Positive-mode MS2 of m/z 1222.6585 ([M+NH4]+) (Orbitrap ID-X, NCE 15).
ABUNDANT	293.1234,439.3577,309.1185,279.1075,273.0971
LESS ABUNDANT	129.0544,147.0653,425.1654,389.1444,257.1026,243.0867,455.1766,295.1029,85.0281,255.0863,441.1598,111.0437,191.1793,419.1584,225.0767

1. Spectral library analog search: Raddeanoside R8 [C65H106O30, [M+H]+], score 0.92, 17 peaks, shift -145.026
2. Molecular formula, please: C59H96O25
3. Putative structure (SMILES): O=C(OC1OC(CO)C(OC2OC(C)C(O)C(O)C2O)C(O)C1O)C12CCC(C)(C)CC1C1=CCC3C4(C)CCC(OC5OCC(O)C(O)C5OC5OC(CO)C(O)C(O)C5OC5OC(C)C(O)C(O)C5O)C(C)(C)C4CCC3(C)C1(C)CC2
